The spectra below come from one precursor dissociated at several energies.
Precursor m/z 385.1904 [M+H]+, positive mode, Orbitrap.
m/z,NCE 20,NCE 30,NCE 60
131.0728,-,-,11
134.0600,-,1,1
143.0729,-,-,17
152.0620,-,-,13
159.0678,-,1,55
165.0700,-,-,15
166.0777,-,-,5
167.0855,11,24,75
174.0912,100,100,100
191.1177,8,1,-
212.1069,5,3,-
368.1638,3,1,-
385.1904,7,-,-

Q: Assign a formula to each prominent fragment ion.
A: 174.0912 C11H12NO+, 167.0855 C13H11+, 165.0700 C13H9+, 159.0678 C10H9NO+, 143.0729 C10H9N+, 131.0728 C9H9N+
Q: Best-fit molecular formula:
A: C25H24N2O2
Q: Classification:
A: Diphenylmethanes
Q: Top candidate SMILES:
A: COc1ccc2[nH]cc(CCNC(=O)C(c3ccccc3)c3ccccc3)c2c1
